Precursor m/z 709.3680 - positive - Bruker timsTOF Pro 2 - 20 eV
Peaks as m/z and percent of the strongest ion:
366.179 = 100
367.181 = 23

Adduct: [2M+Na]+
Formula: C19H25N3O3
Precursor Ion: C38H50N6NaO6+
Fragments: 366.179 C19H25N3NaO3+
